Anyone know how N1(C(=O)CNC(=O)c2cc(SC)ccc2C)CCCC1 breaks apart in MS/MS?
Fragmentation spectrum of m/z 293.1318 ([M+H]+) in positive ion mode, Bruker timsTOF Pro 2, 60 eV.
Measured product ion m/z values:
72.081 20 C4H10N+
77.039 26 C6H5+
78.047 26
89.039 21 C7H5+
90.047 6 C7H6+
91.054 63 C7H7+
93.070 12 C7H9+
97.011 24
103.054 28 C8H7+
104.062 32
109.011 8
121.011 57 C7H5S+
122.019 100 C7H6S+
135.026 6 C8H7S+
137.043 91 C8H9S+
165.038 6 C9H9OS+
CCS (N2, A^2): 174.2
